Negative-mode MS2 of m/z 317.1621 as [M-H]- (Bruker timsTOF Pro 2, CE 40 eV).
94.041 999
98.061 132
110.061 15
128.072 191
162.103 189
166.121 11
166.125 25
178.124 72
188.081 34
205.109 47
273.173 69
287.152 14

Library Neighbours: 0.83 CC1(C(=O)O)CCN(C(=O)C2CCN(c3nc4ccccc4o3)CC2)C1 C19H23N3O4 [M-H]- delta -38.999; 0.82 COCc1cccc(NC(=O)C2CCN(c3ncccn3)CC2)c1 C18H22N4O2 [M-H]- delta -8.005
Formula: C16H22N4O3
Fragments: 162.103 C9H12N3-, 128.072 C6H10NO2-, 94.041 C4H4N3-
Smiles: CC1(C(=O)O)CCN(C(=O)C2CCN(c3cnccn3)CC2)C1
